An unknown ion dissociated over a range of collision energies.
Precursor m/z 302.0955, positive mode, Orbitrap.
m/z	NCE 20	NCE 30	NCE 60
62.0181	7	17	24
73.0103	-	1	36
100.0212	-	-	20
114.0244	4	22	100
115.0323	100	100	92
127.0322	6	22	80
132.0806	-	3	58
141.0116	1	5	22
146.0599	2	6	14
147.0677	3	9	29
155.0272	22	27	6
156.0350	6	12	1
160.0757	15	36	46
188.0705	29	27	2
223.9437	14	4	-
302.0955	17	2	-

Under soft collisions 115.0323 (C4H7N2S+) leads; under hard collisions 114.0244 (C4H6N2S+) leads.
{"adduct": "[M+H]+", "fragments": "188.0705 C11H10NO2+, 160.0757 C10H10NO+, 156.0350 C6H8N2OS+, 155.0272 C6H7N2OS+, 147.0677 C9H9NO+, 146.0599 C9H8NO+, 141.0116 C5H5N2OS+, 132.0806 C9H10N+", "formula": "C15H15N3O2S", "smiles": "Cc1cnc(NC(=O)COc2cccc3c2ccn3C)s1"}
